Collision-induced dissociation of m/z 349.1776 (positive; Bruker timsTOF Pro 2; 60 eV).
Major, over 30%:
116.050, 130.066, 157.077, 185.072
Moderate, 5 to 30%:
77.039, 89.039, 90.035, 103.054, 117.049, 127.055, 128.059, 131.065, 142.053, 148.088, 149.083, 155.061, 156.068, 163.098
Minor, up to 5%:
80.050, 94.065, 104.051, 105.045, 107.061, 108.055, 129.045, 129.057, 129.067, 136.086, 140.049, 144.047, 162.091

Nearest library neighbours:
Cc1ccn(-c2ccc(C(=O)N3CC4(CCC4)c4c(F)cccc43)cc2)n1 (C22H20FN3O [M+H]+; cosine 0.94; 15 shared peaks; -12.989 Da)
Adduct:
[M+H]+
Neutral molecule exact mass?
348.1699
Which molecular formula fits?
C19H20N6O
Calculated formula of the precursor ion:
C19H21N6O+
Determine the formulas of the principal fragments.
185.072 C11H9N2O+, 157.077 C10H9N2+, 156.068 C10H8N2+, 155.061 C10H7N2+, 142.053 C9H6N2+, 130.066 C9H8N+, 116.050 C8H6N+, 89.039 C7H5+
Class-specific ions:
77.039 = phenyl
Predicted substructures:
amide, benzene ring, pyrazole
Output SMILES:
CNc1cc2c(nn1)CCN(C(=O)c1ccc(-n3nccc3C)cc1)C2
